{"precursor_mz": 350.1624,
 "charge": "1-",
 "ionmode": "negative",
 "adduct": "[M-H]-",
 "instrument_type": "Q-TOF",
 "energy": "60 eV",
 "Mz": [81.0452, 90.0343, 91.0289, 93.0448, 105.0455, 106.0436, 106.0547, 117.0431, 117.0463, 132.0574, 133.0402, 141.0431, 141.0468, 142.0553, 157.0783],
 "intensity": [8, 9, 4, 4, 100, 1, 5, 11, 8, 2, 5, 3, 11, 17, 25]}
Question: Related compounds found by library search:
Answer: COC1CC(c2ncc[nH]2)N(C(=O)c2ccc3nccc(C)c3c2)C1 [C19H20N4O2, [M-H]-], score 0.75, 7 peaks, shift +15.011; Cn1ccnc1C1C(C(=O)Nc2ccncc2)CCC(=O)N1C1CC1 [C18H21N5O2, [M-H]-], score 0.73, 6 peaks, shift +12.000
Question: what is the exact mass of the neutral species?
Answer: 351.1695
Question: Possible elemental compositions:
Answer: C19H21N5O2 (+0.4 ppm), C13H26ClF4N3O (-1.1 ppm), C16H25ClF3N3 (+2.2 ppm); 40 CHNOPSFCl formulas within 10 ppm
Question: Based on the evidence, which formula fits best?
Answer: C19H21N5O2
Question: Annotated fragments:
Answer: 157.0783 C10H9N2-; 142.0553 C9H6N2-; 141.0468 C9H5N2-; 105.0455 C6H5N2-; 90.0343 C6H4N-
Question: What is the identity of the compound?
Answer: 1-{4-[(4R)-2-(1H-imidazol-2-yl)-4-methoxypyrrolidine-1-carbonyl]phenyl}-3-methyl-1H-pyrazole
Question: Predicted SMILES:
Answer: COC1CC(c2ncc[nH]2)N(C(=O)c2ccc(-n3ccc(C)n3)cc2)C1
